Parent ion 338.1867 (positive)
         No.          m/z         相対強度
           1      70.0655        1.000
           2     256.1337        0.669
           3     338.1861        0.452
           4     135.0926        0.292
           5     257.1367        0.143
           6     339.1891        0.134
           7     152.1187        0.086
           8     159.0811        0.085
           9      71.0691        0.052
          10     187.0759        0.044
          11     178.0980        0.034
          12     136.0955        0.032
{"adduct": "[M+H-H2O]+", "neutral_mass": "355.1896", "formula": "C20H25N3O3", "fragments": "256.1337 C16H18NO2+; 159.0811 C11H11O+; 135.0926 C8H11N2+; 70.0655 C4H8N+", "groups": "amide; tertiary amine; benzene ring; morpholine", "smiles": "O1CCN(C2CC(NC(=O)c3cccc(-c4cnco4)c3)C2(C)C)CC1", "name": "N-[2,2-dimethyl-3-(morpholin-4-yl)cyclobutyl]-3-(1,3-oxazol-5-yl)benzamide", "instrument": "Bruker timsTOF Pro 2", "collision_energy": "20 eV", "ccs": "175.4"}
